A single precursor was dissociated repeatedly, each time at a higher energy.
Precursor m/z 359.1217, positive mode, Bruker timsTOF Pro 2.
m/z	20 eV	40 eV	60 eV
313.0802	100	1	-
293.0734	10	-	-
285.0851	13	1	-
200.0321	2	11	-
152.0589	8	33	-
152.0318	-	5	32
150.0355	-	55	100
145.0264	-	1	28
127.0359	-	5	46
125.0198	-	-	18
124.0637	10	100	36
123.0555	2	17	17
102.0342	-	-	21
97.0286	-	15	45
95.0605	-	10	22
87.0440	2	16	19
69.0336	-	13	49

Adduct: [M+H]+
Fragments: 313.0802 C14H12F3N2O3+; 293.0734 C14H11F2N2O3+; 285.0851 C13H12F3N2O2+; 145.0264 C7H4F3+; 127.0359 C7H5F2+; 125.0198 C7H3F2+; 123.0555 C6H7N2O+; 97.0286 C5H5O2+
Formula: C16H17F3N2O4
Smiles: CCOC1(c2nnc(COc3ccccc3C(F)(F)F)o2)CCOC1
